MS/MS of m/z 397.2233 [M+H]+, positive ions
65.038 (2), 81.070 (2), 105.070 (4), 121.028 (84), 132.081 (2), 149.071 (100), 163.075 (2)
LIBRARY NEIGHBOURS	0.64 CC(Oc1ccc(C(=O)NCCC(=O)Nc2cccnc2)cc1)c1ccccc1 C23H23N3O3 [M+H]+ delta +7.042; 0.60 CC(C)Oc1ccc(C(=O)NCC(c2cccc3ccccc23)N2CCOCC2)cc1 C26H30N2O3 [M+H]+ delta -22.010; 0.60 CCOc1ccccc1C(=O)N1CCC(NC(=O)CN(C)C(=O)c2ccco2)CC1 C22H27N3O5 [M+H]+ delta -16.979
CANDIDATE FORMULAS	C22H28N4O3 (-0.3 ppm), C14H32N6O5S (+1.3 ppm), C18H32F3N2O2P (+1.7 ppm), C17H28F4N4O2 (+3.0 ppm), C12H29FN10O2S (-4.9 ppm); 32 CHNOPSFCl formulas within 5 ppm
FORMULA	C22H28N4O3
FRAGMENTS	149.071 C8H9N2O+, 121.028 C7H5O2+, 105.070 C8H9+
SMILES	CC(C)Oc1ccc(C(=O)N2CCN(C(=O)c3cnn4c3CCCC4)CC2)cc1
INSTRUMENT	Orbitrap ID-X
COLLISION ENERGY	60% (normalized)
